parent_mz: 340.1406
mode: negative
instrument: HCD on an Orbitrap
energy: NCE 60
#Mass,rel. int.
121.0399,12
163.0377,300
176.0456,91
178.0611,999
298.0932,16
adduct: [M-H]-
fragments: 178.0611 C8H8N3O2-, 176.0456 C8H6N3O2-
formula: C17H19N5O3
smiles: CCCn1c(C(=O)Nc2cccnc2)cc2c(=O)n(C)c(=O)n(C)c21
